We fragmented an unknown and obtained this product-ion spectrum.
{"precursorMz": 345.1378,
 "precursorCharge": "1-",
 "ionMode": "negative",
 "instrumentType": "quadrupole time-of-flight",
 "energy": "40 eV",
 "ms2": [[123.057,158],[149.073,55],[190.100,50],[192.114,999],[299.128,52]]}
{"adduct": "[M+HCOO]-", "formula": "C13H18F2N4O2", "smiles": "C1CN(C(=O)NCC(F)F)CCN1c1cc(OC)ccn1"}
